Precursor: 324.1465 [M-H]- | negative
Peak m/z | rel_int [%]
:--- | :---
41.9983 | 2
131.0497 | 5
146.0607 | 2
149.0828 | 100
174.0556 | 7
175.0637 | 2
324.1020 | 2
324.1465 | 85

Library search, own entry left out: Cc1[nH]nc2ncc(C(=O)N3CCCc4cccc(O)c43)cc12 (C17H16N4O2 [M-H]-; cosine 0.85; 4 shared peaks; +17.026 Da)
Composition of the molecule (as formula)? C17H19N5O2
Determine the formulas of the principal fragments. 174.0556 C10H8NO2-; 149.0828 C7H9N4-; 131.0497 C9H7O-
Which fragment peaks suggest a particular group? 41.9983 = cyanate
Annotated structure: CCc1nn(C)c2n[nH]c(NC(=O)C3CCc4cccc(O)c43)c12
Name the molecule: N-{4-ethyl-6-methyl-1H,6H-[1,2]diazolo[3,4-c]pyrazol-3-yl}-7-hydroxy-2,3-dihydro-1H-indene-1-carboxamide
Which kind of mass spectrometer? Orbitrap ID-X
CE: 20% (normalized)
